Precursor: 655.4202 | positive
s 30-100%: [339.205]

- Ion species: [2M+Na]+
- What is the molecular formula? C19H28N2O2
- Fragment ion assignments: 339.205 C19H28N2NaO2+
- MS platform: Bruker timsTOF Pro 2
- Collision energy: 60 eV
- CCS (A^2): 253.8
